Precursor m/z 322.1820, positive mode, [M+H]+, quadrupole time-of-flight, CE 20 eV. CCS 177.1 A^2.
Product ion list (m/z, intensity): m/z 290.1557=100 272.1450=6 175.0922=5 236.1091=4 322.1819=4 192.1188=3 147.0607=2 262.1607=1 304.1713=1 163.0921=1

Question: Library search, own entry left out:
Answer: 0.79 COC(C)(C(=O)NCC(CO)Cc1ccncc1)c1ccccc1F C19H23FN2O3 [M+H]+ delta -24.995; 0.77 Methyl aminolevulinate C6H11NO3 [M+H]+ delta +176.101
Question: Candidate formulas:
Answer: C18H24FNO3 (+2.2 ppm), C14H23N7S (+3.6 ppm), C15H28FNO3S (-8.3 ppm); 22 CHNOPSFCl formulas within 10 ppm
Question: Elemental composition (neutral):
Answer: C18H24FNO3
Question: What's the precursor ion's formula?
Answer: C18H25FNO3+
Question: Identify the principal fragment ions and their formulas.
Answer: 290.1557 C17H21FNO2+; 272.1450 C17H19FNO+; 175.0922 C12H12F+
Question: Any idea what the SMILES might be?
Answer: COC(C(=O)N1CCC(O)(Cc2cccc(F)c2)CC1)C1CC1
